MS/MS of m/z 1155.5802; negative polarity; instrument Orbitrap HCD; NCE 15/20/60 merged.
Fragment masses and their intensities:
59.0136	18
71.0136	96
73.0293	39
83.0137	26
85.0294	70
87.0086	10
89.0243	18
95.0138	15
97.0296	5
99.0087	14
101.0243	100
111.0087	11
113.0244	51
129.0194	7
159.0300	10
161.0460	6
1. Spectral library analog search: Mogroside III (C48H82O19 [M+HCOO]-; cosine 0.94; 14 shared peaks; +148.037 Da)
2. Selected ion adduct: [M+HCOO]-
3. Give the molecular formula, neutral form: C53H90O24
4. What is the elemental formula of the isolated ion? C54H91O26-
5. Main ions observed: 113.0244 C5H5O3-, 101.0243 C4H5O3-, 89.0243 C3H5O3-, 85.0294 C4H5O2-, 83.0137 C4H3O2-, 73.0293 C3H5O2-, 71.0136 C3H3O2-, 59.0136 C2H3O2-
6. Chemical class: Lipids and lipid-like molecules / Prenol lipids
7. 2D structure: CC(COC1OC(CO)C(O)C(O)C1O)C1CCC2(CCC3(C)C(CCC4C5(C)CCC(OC6OC(CO)C(O)C(O)C6OC6OCC(O)C(O)C6O)C(C)(COC6OC(CO)C(O)C(O)C6O)C5CCC43C)C2O)CO1
8. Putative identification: Hosenkoside M
